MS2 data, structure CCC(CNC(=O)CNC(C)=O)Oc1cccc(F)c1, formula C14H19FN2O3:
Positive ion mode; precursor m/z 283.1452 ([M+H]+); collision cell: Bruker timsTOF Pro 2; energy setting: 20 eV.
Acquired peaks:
72.044  6% = C3H6NO+ | 72.081  51% = C4H10N+ | 75.056  5% = C2H7N2O+ | 100.040  38% = C4H6NO2+ | 129.102  67% = C6H13N2O+ | 171.113  31% = C8H15N2O2+ | 184.114  100% = C10H15FNO+ | 241.135  55% = C12H18FN2O2+
Ion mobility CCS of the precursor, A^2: 164.0
